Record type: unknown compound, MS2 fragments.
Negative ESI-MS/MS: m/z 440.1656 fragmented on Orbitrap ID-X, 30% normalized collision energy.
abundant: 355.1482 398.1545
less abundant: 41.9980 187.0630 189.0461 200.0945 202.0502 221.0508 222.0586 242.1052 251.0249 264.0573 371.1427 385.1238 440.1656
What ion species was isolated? [M-H]-. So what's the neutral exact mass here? 441.1722. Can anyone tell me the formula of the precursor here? C23H26N3O4S-. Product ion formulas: 398.1545 C21H24N3O3S-, 371.1427 C20H23N2O3S-, 355.1482 C20H23N2O2S-, 242.1052 C14H14N2O2-, 221.0508 C11H11NO2S-. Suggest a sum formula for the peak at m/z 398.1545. C21H24N3O3S-. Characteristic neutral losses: C2H2O (ketene) to 398.1545. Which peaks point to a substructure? 41.9980 = cyanate. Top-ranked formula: C23H27N3O4S. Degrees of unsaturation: 12. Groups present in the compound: amide, aniline nitrogen, sulfonamide, benzene ring. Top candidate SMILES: CCc1noc(NC(C)=O)c1-c1ccc(C)c(S(=O)(=O)Nc2c(C)cc(C)cc2C)c1. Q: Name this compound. N-(3-ETHYL-4-{4-METHYL-3-[(2,4,6-TRIMETHYLPHENYL)SULFAMOYL]PHENYL}-1,2-OXAZOL-5-YL)ACETAMIDE.
